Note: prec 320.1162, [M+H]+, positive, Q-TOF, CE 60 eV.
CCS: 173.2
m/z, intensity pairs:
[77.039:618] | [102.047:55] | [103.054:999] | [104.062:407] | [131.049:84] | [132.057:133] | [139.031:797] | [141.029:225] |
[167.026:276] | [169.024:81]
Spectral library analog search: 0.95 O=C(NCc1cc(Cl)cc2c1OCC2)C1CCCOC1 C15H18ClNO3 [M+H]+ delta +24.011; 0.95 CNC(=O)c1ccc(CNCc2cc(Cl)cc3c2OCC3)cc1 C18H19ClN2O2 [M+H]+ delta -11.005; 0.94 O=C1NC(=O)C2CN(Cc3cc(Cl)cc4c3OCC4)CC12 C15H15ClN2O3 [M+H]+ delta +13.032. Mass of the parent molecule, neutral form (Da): 319.1088. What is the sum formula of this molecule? C16H18ClN3O2. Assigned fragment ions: 167.026 C9H8ClO+; 139.031 C8H8Cl+; 104.062 C8H8+; 103.054 C8H7+; 77.039 C6H5+. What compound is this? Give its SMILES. OC1CC(NCc2cc(Cl)cc3c2OCC3)C1n1cccn1. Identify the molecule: (1R,2R,3S)-3-{[(5-chloro-2,3-dihydro-1-benzofuran-7-yl)methyl]amino}-2-(1H-pyrazol-1-yl)cyclobutan-1-ol.
